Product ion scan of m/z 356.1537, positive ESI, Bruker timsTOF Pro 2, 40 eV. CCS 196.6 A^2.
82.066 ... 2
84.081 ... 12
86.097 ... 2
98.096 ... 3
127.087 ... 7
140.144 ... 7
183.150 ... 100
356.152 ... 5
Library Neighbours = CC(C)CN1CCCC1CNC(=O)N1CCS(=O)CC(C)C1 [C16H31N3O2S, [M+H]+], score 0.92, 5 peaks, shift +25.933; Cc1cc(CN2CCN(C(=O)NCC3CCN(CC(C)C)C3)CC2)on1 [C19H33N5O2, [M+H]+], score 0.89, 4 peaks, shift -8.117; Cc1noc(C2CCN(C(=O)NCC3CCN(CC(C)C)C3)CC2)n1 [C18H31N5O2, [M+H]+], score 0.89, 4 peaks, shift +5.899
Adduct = [M+H]+
Candidate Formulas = C17H23ClFN3O2 (+0.4 ppm), C13H16F3N9 (-4.7 ppm), C13H27FN3O3PS (-8.6 ppm); 55 CHNOPSFCl formulas within 10 ppm
Formula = C17H23ClFN3O2
Fragments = 183.150 C10H19N2O+; 140.144 C9H18N+; 127.087 C6H11N2O+; 84.081 C5H10N+
Diagnostic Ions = 84.081 = tetrahydropyridinium (piperidine type)
Smiles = C(=O)(NC1CCN(CCCC)CC1)C(=O)Nc1ccc(Cl)cc1F
